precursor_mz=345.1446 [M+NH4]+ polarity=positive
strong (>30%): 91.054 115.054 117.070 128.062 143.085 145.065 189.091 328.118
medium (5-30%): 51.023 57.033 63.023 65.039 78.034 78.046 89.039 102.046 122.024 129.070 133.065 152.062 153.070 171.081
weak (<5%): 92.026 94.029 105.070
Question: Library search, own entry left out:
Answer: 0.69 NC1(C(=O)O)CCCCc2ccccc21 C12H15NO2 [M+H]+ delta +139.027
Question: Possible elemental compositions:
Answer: C18H17NO5 (+0.3 ppm), C11H14F5N5O (-3.3 ppm), C13H26ClNO2S2 (+4.4 ppm), C19H18FNOS (+4.5 ppm); 25 CHNOPSFCl formulas within 5 ppm
Question: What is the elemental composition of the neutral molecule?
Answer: C18H17NO5
Question: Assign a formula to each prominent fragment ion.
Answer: 145.065 C10H9O+; 143.085 C11H11+; 128.062 C10H8+; 115.054 C9H7+; 91.054 C7H7+
Question: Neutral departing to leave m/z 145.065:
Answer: C8H12N2O4
Question: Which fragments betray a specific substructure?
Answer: 91.054 = benzyl/tropylium
Question: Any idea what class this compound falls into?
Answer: Benzene and substituted derivatives / Nitrobenzenes
Question: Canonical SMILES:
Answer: O=C1OC(COc2ccccc2[N+](=O)[O-])CC1Cc1ccccc1
Question: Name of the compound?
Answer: 3BDO
Question: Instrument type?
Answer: Orbitrap ID-X, MSn scans merged into one pseudo-MS2
Question: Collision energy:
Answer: NCE 15/20/40/60 merged
